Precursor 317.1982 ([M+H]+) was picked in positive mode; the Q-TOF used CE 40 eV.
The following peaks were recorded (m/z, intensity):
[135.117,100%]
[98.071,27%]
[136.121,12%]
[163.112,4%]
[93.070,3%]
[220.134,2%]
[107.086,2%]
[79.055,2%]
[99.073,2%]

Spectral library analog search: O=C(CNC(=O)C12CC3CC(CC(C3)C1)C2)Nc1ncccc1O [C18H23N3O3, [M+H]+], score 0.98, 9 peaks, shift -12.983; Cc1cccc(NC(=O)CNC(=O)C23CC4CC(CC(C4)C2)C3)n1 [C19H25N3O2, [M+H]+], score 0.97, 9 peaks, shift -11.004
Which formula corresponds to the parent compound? C17H24N4O2
Major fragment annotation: 163.112 C11H15O+; 135.117 C10H15+; 98.071 C4H8N3+
Deduced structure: Cn1ccc(NC(=O)CNC(=O)C23CC4CC(CC(C4)C2)C3)n1
